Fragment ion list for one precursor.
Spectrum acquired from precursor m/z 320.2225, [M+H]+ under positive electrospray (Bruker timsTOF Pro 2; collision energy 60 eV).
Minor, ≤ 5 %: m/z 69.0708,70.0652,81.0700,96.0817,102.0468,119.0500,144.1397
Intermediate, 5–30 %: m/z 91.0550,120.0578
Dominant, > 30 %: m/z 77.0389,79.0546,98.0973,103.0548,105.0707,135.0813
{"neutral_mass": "319.2147", "precursor_ion": "C19H30NO3+", "fragments": "135.0813 C9H11O+; 120.0578 C8H8O+; 105.0707 C8H9+; 103.0548 C8H7+; 98.0973 C6H12N+; 91.0550 C7H7+; 79.0546 C6H7+; 77.0389 C6H5+", "diagnostic_ions": "91.0550 = benzyl/tropylium, 77.0389 = phenyl", "formula": "C19H29NO3", "rdbe": "6", "groups": "amide; methoxy; benzene ring; piperidine", "smiles": "C1CCCN(C(=O)CC(C)c2ccccc2OC)C1COCC"}
